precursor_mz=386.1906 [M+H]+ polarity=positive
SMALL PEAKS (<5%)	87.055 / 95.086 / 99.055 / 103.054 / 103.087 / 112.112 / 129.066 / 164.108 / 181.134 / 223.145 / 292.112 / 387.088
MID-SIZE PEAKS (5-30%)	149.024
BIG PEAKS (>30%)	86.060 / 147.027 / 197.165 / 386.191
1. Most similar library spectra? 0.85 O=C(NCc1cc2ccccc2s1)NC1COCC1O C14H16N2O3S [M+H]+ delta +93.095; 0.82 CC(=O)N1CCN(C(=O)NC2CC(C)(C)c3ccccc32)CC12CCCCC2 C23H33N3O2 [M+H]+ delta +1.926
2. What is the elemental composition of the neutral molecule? C21H27N3O2S
3. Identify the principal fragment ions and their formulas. 197.165 C11H21N2O+, 147.027 C9H7S+, 95.086 C7H11+, 87.055 C3H7N2O+, 86.060 C4H8NO+
4. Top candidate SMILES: C1CCCCC12CN(C(=O)NCc1csc3ccccc13)CCN2C(C)=O
5. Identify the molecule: 1-acetyl-N-[(1-benzothiophen-3-yl)methyl]-1,4-diazaspiro[5.5]undecane-4-carboxamide
6. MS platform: Bruker timsTOF Pro 2
7. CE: stepped 20/40/60 eV
8. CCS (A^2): 192.1
